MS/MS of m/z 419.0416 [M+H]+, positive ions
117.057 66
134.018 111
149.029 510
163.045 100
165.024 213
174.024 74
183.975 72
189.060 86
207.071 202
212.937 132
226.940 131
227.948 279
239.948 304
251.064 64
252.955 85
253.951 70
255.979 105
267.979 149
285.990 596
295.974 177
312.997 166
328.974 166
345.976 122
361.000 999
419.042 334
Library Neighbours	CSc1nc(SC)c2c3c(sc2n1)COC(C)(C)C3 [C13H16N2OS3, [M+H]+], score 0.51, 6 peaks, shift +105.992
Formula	C19H19BrN2O2S
Precursor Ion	C19H20BrN2O2S+
Fragments	361.000 C16H14BrN2OS+, 328.974 C15H10BrN2S+, 295.974 C12H11BrNOS+
Rdbe	11
Smiles	COc1ccccc1N=c1scc(-c2ccc(Br)cc2)n1CCCO
Instrument	Orbitrap ID-X
Collision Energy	NCE 45%
